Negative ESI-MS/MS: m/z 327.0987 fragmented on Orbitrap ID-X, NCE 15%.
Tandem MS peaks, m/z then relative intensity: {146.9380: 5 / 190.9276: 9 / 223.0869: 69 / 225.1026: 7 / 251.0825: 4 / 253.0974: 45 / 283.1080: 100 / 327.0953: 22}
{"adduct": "[M-H]-", "candidate_formulas": "C17H16N2O5 (+0.2 ppm), C9H18ClFN6O4 (-0.7 ppm), C12H17ClN6O3 (+2.8 ppm); 35 CHNOPSFCl formulas within 5 ppm", "formula": "C17H16N2O5", "fragments": "283.1080 C16H15N2O3-, 253.0974 C15H13N2O2-, 251.0825 C15H11N2O2-, 225.1026 C14H13N2O-, 223.0869 C14H11N2O-", "class": "Organoheterocyclic compounds > Diazanaphthalenes > Naphthyridines", "smiles": "COc1cc2nc(O)c3c(C)nc(C)c(C(=O)O)c3c2cc1OC"}
